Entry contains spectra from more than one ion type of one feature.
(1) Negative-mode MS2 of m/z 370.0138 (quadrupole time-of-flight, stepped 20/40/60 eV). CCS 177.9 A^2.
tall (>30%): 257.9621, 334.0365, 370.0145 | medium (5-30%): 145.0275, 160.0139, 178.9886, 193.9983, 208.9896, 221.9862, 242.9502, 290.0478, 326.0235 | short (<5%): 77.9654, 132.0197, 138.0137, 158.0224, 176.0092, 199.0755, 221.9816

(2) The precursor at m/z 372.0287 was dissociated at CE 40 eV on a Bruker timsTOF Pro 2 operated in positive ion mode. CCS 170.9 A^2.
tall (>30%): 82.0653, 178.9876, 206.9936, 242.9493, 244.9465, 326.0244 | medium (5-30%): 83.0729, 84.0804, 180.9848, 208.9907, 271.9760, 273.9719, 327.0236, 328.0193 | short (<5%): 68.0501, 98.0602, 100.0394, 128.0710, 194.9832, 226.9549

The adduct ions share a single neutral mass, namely 371.0211 from 370.0138 as [M-H]-, 371.0214 from 372.0287 as [M+H]+.
formula	C13H13ClF3NO4S
fragments	from the [M+H]+ precursor, 326.0244 C12H12ClF3NO2S+; 242.9493 C7H3ClF3O2S+; 178.9876 C7H3ClF3+; 83.0729 C5H9N+; 82.0653 C5H8N+
smiles	O=C(O)C1CCN(S(=O)(=O)c2cc(C(F)(F)F)ccc2Cl)CC1
